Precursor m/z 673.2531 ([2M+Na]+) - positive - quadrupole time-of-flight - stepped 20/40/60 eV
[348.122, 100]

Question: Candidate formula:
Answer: C19H19NO4
Question: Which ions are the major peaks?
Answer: 348.122 C19H19NNaO4+
